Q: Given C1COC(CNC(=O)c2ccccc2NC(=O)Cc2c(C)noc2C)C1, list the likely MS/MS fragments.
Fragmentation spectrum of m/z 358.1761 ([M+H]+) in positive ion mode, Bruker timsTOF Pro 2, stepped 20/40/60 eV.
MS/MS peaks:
over 30% | 102.0921	110.0610	257.0925
5 to 30% | 68.0500	85.0653	120.0453	187.0873
Ion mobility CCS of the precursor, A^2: 180.5
